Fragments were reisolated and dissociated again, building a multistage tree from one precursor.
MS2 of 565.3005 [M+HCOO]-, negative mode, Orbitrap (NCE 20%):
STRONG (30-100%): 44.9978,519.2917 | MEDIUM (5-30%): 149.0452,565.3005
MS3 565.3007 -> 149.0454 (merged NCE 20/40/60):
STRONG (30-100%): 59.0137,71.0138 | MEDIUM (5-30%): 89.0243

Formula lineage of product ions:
C30H45O10- -(C25H36O5)-> C5H9O5-
Question: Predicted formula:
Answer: C29H44O8
Question: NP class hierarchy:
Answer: Terpenoids > Steroids
Question: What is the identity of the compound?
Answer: Evomonoside
Question: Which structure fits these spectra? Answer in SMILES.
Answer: CC1OC(OC2CCC3(C)C(CCC4C3CCC3(C)C(C5=CC(=O)OC5)CCC43O)C2)C(O)C(O)C1O
Question: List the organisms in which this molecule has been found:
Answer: Erysimum marshallii, Thevetia peruviana, Thevetia ahouai
